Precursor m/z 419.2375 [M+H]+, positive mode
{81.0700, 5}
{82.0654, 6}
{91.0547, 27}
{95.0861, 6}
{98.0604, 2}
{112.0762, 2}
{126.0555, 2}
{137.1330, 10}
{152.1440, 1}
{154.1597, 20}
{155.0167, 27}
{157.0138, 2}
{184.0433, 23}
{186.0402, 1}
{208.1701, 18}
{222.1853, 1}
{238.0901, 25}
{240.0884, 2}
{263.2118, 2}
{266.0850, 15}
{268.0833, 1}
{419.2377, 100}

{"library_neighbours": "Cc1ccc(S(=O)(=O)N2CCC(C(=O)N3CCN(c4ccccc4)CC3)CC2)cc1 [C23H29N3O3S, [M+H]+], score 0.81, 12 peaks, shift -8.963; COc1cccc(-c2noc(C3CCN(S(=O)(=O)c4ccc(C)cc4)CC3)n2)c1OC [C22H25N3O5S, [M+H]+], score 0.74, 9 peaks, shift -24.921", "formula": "C23H34N2O3S", "fragments": "238.0901 C12H16NO2S+; 184.0433 C8H10NO2S+; 155.0167 C7H7O2S+; 154.1597 C10H20N+; 91.0547 C7H7+", "smiles": "c1cc(C)ccc1S(=O)(=O)N1CCC(C(=O)N2CC3(C)CC2CC(C)(C)C3)CC1", "name": "1,3,3-trimethyl-6-[1-(4-methylbenzenesulfonyl)piperidine-4-carbonyl]-6-azabicyclo[3.2.1]octane", "instrument": "Bruker timsTOF Pro 2", "collision_energy": "20/40/60 eV combined", "ccs": "202.9"}
